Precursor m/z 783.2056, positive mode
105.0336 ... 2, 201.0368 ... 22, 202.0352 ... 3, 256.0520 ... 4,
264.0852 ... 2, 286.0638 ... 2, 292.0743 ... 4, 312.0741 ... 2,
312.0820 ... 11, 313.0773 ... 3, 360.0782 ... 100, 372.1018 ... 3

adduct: [2M+H]+
formula: C18H15F2N3O5
rdbe: 12
smiles: COC(=O)c1n[nH]c2ccc(NC(=O)c3ccc(OC(F)F)c(OC)c3)cc12
name: methyl 5-[4-(difluoromethoxy)-3-methoxybenzamido]-1H-indazole-3-carboxylate
instrument: Bruker timsTOF Pro 2
collision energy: 60 eV
ccs: 265.9
